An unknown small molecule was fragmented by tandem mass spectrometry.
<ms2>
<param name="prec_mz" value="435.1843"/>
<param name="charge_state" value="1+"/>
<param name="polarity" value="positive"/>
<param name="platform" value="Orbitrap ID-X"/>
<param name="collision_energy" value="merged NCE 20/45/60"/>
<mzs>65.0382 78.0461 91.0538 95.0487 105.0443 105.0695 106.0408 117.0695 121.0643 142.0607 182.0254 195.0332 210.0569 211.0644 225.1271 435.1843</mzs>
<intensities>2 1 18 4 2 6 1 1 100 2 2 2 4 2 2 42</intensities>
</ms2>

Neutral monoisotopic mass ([M+H]+): 435.1843 - 1.0073 = 434.1770 Da
94 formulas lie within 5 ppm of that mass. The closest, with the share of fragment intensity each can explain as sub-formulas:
C14H24F2N10O2S -0.5 ppm, 100%
C21H24F2N4O4 +1.1 ppm, 100%
C24H26N4O2S -1.4 ppm, 100%
C19H26F4N4OS +1.6 ppm, 100%
C15H28FN8O2PS -1.7 ppm, 100%
Tie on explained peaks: C24H26N4O2S vs C21H24F2N4O4. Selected C24H26N4O2S at -1.4 ppm, RDBE 14.
Main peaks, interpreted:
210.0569 C8H10N4OS+, loss of C16H17O
121.0643 C8H9O+, loss of C16H18N4OS
105.0695 C8H9+, loss of C16H18N4O2S
95.0487 C6H7O+, loss of C18H20N4OS
91.0538 C7H7+, loss of C17H20N4O2S; benzyl/tropylium
Fragment-to-structure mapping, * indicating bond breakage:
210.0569 *Sc1nc2c(C)nn(CC)c2c(=O)n1*
121.0643 *Cc1cccc(OC)c1
105.0695 *CCc1ccccc1
95.0487 *Oc1cccc(*)c1
Output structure CCn1nc(C)c2nc(SCc3cccc(OC)c3)n(CCc3ccccc3)c(=O)c21, formula C24H26N4O2S.
